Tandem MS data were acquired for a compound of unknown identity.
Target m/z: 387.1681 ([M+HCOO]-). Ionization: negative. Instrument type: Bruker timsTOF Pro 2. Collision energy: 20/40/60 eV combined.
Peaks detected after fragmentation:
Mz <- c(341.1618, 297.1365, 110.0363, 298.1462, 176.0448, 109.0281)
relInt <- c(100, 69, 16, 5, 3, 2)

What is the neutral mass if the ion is [M+HCOO]-? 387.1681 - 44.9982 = 342.1699 Da.
Only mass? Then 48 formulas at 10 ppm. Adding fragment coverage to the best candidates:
C11H22N10OS +0.1 ppm, 100%
C15H23FN4O4 -1.3 ppm, 100%
C18H22N4O3 +2.1 ppm, 100%
C16H19FN8 -5.2 ppm, 100%
C18H22F4N2 -5.9 ppm, 100%
NOTE: C18H22N4O3 and C16H19FN8 tie on coverage -> reporting C18H22N4O3 (+2.1 ppm, RDBE 10)
Proposed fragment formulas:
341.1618 C18H21N4O3-, loss of formic acid from the adduct (CH2O2)
297.1365 C16H17N4O2-, loss of C3H6O3
110.0363 C4H4N3O-, loss of C15H19NO4
Formula C18H22N4O3 - structure N(CC1CC(=O)N(C)C1c1ccccc1)c1cncc(OCCO)n1.
